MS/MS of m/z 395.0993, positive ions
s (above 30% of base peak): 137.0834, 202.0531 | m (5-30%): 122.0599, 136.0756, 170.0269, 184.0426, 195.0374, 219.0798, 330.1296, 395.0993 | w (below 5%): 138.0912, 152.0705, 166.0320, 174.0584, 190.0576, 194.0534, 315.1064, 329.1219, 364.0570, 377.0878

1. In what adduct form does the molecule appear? [M+H]+
2. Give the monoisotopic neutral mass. 394.0923
3. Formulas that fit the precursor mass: C14H17F3N4O4S (-0.6 ppm), C12H20F2O12 (-0.7 ppm), C17H19FN4O2S2 (-3.4 ppm), C21H21Cl2FO2 (+4.5 ppm); 97 CHNOPSFCl formulas within 5 ppm
4. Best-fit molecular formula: C14H17F3N4O4S
5. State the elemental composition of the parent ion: C14H18F3N4O4S+
6. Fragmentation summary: 202.0531 C8H12NO3S+; 184.0426 C8H10NO2S+; 136.0756 C8H10NO+
7. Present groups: amide, sulfone, pyrazole, trifluoromethyl
8. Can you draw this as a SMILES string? CNC(=O)C1CCS(=O)(=O)C12CN(C(=O)c1n[nH]c(C(F)(F)F)c1C)C2
9. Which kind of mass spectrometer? Orbitrap ID-X
10. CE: NCE 20
